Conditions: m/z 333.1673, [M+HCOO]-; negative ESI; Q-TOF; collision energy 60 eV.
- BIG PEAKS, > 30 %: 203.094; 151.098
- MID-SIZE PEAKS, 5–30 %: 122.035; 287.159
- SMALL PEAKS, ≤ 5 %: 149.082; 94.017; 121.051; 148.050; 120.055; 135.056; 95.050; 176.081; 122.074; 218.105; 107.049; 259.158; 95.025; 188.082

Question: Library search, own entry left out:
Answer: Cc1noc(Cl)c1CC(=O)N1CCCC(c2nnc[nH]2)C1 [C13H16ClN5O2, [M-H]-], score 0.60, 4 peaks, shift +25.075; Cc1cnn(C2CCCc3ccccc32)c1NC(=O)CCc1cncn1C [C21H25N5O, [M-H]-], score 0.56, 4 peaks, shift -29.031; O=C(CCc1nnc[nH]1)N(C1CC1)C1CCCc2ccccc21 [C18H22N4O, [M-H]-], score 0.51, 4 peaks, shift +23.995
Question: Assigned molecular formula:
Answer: C14H20N6O
Question: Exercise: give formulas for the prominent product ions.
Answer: 203.094 C10H11N4O-; 151.098 C7H11N4-; 149.082 C7H9N4-; 148.050 C7H6N3O-; 122.035 C5H4N3O-
Question: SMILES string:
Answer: CC(C)n1cnnc1C1CCN(C(=O)c2cn[nH]c2)CC1
